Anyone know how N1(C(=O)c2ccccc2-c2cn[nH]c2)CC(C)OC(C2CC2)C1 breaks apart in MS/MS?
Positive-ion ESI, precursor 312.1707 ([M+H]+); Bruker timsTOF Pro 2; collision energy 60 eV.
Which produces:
171.056 <110> (C10H7N2O+), 153.046 <726> (C10H5N2+), 144.045 <40> (C9H6NO+), 143.061 <132> (C9H7N2+), 142.055 <137>, 126.035 <117> (C9H4N+), 116.050 <999> (C8H6N+), 115.055 <157>, 89.039 <476> (C7H5+)
Collision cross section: 173.3
